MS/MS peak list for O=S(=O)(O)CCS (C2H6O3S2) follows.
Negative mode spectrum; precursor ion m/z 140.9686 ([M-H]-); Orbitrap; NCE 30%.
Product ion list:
[79.957, 0.18];
[80.965, 1.00];
[138.952, 0.03];
[140.968, 0.05]
